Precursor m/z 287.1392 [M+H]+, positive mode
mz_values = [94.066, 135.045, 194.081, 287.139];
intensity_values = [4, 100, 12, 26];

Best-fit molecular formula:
C16H18N2O3
Top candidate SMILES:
c12c(CN(CCO)Cc3cccnc3)cccc1OCO2
What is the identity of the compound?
2-{[(1,3-dioxaindan-4-yl)methyl][(pyridin-3-yl)methyl]amino}ethan-1-ol
Instrument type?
Bruker timsTOF Pro 2
Energy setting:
20 eV
CCS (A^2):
163.6
